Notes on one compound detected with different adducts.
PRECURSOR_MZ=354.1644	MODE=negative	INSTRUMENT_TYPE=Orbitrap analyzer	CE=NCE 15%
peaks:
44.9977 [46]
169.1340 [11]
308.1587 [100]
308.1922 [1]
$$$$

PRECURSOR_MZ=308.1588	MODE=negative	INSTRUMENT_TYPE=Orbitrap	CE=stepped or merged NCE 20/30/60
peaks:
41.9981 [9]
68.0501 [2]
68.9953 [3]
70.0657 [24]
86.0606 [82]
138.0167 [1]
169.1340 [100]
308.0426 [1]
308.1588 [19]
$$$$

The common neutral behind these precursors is 309.1662 from 354.1644 as [M+HCOO]-; 309.1661 from 308.1588 as [M-H]-.
1. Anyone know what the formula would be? C13H22F3N3O2
2. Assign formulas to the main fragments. from the [M+HCOO]- precursor, 308.1587 C13H21F3N3O2-; 169.1340 C9H17N2O-
3. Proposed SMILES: CC(C)C(=O)N1CCCN(C(=O)NC(C)C(F)(F)F)CC1
